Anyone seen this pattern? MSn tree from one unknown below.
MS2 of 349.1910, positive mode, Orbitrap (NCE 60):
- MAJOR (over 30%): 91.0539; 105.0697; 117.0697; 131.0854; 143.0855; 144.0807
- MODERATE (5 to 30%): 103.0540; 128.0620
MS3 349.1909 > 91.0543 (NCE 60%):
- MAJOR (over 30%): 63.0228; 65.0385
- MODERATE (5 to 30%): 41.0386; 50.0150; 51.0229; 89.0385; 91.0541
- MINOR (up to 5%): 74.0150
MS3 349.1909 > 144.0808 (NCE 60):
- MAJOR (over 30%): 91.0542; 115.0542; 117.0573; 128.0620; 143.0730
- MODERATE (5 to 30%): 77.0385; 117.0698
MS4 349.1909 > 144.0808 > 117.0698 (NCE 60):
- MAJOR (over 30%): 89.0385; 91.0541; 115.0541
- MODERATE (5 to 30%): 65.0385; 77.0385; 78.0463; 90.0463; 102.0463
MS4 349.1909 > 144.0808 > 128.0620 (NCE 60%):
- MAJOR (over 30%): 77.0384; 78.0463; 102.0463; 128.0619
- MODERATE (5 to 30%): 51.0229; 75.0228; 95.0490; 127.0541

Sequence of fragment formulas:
C22H25N2O2+ -(C15H18N2O2)-> C7H7+
C22H25N2O2+ -(C12H15NO2)-> C10H10N+ -(CHN)-> C9H9+
C22H25N2O2+ -(C12H15NO2)-> C10H10N+ -(H2N)-> C10H8+
What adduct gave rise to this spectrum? [M+H]+. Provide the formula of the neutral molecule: C22H24N2O2. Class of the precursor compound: Indoles. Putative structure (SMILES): O=C(NCCc1c[nH]c2ccccc12)C1(c2ccccc2)CCOCC1.
